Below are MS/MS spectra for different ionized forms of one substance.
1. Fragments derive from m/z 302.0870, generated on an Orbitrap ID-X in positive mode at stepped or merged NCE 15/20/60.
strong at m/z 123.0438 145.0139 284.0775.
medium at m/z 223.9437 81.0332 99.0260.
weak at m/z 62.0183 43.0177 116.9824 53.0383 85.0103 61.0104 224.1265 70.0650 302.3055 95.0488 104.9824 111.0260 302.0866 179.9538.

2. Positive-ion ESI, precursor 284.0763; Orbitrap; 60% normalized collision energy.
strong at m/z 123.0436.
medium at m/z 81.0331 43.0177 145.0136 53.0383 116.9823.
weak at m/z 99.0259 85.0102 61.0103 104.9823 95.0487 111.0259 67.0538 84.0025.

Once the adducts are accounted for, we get 301.0797 from 302.0870 as [M+H]+, 301.0796 from 284.0763 as [M+H-H2O]+.
Formula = C13H19NO3S2
Fragments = from the [M+H]+ precursor, 284.0775 C13H18NO2S2+, 145.0139 C6H9S2+, 123.0438 C7H7O2+, 99.0260 C5H7S+, 81.0332 C5H5O+
Smiles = O=C(NCC1(O)CSCCSC1)c1cc(C)oc1C
